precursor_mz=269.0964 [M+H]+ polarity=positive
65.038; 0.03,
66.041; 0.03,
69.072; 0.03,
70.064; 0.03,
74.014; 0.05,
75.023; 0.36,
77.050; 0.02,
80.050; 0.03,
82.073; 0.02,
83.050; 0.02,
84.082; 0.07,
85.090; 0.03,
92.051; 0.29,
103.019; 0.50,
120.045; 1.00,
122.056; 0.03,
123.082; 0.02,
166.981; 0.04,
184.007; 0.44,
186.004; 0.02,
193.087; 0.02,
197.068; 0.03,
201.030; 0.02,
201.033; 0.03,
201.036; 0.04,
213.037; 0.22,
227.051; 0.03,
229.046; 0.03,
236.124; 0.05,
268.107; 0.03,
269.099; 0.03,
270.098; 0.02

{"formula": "C12H16N2O3S", "fragments": "213.037 C8H9N2O3S+, 184.007 C7H6NO3S+, 120.045 C7H6NO+, 103.019 C7H3O+, 92.051 C6H6N+, 84.082 C5H10N+, 75.023 C6H3+, 74.014 C6H2+", "rdbe": "6", "smiles": "c1(S(=O)(=O)NCC2CC2C)cccc(C(N)=O)c1", "instrument": "Bruker timsTOF Pro 2", "collision_energy": "20/40/60 eV combined", "ccs": "161.2"}
